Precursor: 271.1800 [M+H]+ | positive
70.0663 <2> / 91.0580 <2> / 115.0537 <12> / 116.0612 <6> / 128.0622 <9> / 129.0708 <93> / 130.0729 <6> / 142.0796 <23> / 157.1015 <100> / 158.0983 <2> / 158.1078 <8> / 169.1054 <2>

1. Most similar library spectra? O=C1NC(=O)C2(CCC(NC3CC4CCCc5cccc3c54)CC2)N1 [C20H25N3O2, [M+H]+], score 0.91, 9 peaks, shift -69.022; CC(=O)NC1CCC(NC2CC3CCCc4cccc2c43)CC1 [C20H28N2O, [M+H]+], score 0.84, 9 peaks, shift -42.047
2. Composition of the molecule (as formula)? C17H22N2O
3. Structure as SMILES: O=C(CNC1CC1)NC1CC2CCCc3cccc1c32
4. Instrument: Bruker timsTOF Pro 2
5. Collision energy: 40 eV
6. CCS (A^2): 174.4
